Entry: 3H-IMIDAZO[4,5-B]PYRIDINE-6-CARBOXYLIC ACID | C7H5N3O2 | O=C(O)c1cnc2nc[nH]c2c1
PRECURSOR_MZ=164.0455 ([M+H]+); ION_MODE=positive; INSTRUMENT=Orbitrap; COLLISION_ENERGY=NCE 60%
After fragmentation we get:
+++ [> 30 %]: 136.0505 [C6H6N3O+]	120.0556 [C6H6N3+]	118.0399 [C6H4N3+]	103.0289 [C6H3N2+]	93.0445
++ [5–30 %]: 164.0457 [C7H6N3O2+]	121.0395	76.0180
